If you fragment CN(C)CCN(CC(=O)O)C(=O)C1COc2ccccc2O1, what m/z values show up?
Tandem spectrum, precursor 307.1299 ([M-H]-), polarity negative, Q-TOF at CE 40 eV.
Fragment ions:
mass       I(rel)
108.021    32
109.029    100
135.045    2
145.098    30
Ion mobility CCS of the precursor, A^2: 188.9
